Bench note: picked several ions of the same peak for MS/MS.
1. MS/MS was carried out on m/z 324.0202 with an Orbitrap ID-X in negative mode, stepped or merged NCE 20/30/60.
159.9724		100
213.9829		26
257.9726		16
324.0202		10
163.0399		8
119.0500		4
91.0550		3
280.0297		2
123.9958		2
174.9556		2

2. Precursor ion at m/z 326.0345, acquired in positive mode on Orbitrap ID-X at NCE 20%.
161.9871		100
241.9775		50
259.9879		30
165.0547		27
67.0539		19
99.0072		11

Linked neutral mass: 325.0275 from 324.0202 as [M-H]-, 325.0272 from 326.0345 as [M+H]+
formula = C15H13Cl2NO3
fragments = from the [M-H]- precursor, 257.9726 C10H6Cl2NO3-; 213.9829 C9H6Cl2NO-; 163.0399 C9H7O3-; 159.9724 C6H4Cl2N-; 119.0500 C8H7O-
smiles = O=C(O)C1C2C=CC(C2)C1C(=O)Nc1ccc(Cl)c(Cl)c1
